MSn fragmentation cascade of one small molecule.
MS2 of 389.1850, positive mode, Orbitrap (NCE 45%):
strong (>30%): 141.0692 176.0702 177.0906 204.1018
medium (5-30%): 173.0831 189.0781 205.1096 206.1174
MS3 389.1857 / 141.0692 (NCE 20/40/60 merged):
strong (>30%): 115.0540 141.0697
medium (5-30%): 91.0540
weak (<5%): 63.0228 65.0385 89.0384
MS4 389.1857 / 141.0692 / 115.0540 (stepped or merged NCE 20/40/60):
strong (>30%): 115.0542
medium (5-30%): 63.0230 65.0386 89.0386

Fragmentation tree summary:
C24H25N2O3+, minus C13H16N2O3 gives C11H9+, minus C2H2 gives C9H7+
- Which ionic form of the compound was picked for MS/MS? [M+H]+
- Molecular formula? C24H24N2O3
- Compound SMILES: COc1cc2c(cc1OC)C(=NNC(=O)Cc1cccc3ccccc13)CCC2
